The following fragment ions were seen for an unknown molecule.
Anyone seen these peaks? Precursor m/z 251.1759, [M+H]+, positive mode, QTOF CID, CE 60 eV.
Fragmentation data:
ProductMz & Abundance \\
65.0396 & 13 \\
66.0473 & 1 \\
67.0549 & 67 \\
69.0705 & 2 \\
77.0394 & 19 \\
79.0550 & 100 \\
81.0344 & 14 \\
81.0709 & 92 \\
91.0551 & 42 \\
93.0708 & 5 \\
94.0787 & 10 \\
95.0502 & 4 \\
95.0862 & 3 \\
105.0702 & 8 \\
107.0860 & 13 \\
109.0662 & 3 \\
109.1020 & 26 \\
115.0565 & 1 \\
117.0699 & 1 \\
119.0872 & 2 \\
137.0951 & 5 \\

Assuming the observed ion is [M+H]+, M is 251.1759 - 1.0073 = 250.1686 Da.
Only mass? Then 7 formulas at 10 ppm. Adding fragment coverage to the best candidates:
C7H22N8S -0.8 ppm, 41%
C14H22N2O2 +2.0 ppm, 99%
C11H23FN2O3 -2.6 ppm, 5%
C12H27O3P -4.6 ppm, 1%
C7H19FN8O +8.1 ppm, 51%
Result: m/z 109.1020 explained (C8H13+, C14H22N2O2); not explained (C7H19FN8O).
Taking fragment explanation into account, C14H22N2O2 ranks highest (+2.0 ppm; RDBE 5).
So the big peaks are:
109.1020 C8H13+, loss of C6H10N2O2
91.0551 C7H7+, loss of C7H16N2O2
81.0709 C6H9+, loss of C8H14N2O2
79.0550 C6H7+, loss of C8H16N2O2
67.0549 C5H7+, loss of C9H16N2O2
Putative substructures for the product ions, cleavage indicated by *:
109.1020 *C1=CCC(C)(C)CC1
Record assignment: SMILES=CN(C(=O)C1=CCC(C)(C)CC1)C1CCNC1=O; formula=C14H22N2O2
